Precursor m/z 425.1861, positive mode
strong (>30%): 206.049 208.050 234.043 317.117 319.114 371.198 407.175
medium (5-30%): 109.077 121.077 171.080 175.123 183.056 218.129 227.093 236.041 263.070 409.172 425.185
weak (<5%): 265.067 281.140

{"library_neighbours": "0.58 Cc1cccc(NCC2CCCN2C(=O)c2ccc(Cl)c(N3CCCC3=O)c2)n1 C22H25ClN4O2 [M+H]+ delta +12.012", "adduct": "[M+H]+", "candidate_formulas": "C22H25ClN6O (+2.3 ppm), C20H29FN4OS2 (+5.0 ppm), C16H29F5N2O3S (-7.3 ppm); 160 CHNOPSFCl formulas within 10 ppm", "formula": "C22H25ClN6O", "precursor_ion": "C22H26ClN6O+", "neutral_losses": "H2O (water) to 407.175", "smiles": "n1c(C)cccc1NCC1CCCN1C(=O)c1nc(-n2nc(C)cc2C)ccc1Cl", "instrument": "Bruker timsTOF Pro 2", "collision_energy": "40 eV", "ccs": "204.9"}
